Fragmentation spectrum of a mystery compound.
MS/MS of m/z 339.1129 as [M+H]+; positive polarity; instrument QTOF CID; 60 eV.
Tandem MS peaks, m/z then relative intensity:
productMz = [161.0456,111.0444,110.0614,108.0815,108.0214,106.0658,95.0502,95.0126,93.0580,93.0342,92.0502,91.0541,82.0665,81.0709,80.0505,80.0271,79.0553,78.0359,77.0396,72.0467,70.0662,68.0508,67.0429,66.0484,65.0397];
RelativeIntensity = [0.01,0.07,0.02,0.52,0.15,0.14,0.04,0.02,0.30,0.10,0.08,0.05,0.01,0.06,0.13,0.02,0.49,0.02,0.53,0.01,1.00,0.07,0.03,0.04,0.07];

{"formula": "C14H18N4O4S", "smiles": "COc1cccc(O)c1S(=O)(=O)NCc1cn(C2CCC2)nn1"}
